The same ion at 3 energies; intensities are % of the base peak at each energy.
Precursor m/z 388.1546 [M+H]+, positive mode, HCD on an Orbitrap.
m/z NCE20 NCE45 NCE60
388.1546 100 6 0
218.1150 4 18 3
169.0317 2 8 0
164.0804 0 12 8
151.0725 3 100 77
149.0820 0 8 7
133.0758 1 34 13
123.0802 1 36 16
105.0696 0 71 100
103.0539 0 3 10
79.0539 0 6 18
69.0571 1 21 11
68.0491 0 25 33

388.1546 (C17H22N7O2S+) rules the low-energy spectrum, and 105.0696 (C8H9+) rules the high-energy one.
Main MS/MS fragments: 218.1150 C9H12N7+; 164.0804 C6H8N6+; 151.0725 C5H7N6+; 105.0696 C8H9+; 103.0539 C8H7+; 69.0571 C4H7N+; 68.0491 C4H6N+. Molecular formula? C17H21N7O2S. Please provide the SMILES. Cc1ccc(S(=O)(=O)N2CCN(c3ncnc4c3nnn4C)CC2)c(C)c1.
